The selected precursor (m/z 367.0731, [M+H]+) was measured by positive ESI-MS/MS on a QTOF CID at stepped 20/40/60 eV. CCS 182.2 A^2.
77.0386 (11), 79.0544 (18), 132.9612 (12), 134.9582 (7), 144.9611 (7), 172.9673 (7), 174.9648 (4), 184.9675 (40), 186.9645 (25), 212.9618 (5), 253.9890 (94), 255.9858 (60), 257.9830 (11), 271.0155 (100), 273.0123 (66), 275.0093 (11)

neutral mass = 366.0650
formula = C16H16Cl2N4O2
fragments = 271.0155 C10H9Cl2N4O+, 253.9890 C10H6Cl2N3O+, 144.9611 C6H3Cl2+, 79.0544 C6H7+, 77.0386 C6H5+
smiles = Cc1nc(C(=O)NC2C=CC(CO)C2)nn1-c1c(Cl)cccc1Cl
